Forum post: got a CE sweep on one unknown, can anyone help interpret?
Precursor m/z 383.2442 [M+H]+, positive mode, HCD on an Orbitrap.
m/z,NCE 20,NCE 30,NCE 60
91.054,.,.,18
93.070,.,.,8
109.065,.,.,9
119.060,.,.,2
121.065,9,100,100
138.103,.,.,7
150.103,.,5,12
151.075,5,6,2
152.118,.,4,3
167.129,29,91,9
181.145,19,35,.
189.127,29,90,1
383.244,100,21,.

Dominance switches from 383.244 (C22H31N4O2+) to 121.065 (C8H9O+) across the collision energy range.
Question: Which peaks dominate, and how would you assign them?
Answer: 189.127 C13H17O+; 167.129 C8H15N4+; 150.103 C8H12N3+; 121.065 C8H9O+; 91.054 C7H7+
Question: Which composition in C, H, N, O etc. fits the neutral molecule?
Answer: C22H30N4O2
Question: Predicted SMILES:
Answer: COc1ccccc1C1(C(=O)NCc2nnc3n2CCCCC3)CCCCC1
